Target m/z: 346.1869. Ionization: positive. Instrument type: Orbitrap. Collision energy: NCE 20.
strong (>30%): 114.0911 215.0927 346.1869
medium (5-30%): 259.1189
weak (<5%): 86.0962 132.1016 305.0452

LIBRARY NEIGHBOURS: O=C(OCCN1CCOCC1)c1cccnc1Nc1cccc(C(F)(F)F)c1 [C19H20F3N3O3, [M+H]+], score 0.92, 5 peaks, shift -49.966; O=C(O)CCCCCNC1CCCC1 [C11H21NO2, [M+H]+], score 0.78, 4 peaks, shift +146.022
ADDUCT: [M+H]+
FORMULA: C17H23N5O3
FRAGMENTS: 259.1189 C13H15N4O2+, 215.0927 C11H11N4O+, 114.0911 C6H12NO+
SMILES: c1(-c2cc(CNC(=O)OCCN3CCOCC3)ccn2)cnn(C)c1
